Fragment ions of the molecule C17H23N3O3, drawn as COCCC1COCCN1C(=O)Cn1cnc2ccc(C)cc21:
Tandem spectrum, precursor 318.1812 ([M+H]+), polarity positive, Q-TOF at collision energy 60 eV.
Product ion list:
**weak (0-5%)** 82.066 [C5H8N+]; 84.045 [C4H6NO+]; 84.081 [C5H10N+]; 112.075 [C6H10NO+]; 116.050 [C8H6N+]; 143.061 [C9H7N2+]; 173.071 [C10H9N2O+]
**medium (5-30%)** 70.066 [C4H8N+]; 72.081 [C4H10N+]; 86.061 [C4H8NO+]; 91.055 [C7H7+]; 98.061 [C5H8NO+]; 118.065 [C8H8N+]; 133.077 [C8H9N2+]
**strong (30-100%)** 100.076 [C5H10NO+]; 145.076 [C9H9N2+]
CCS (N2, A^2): 176.3
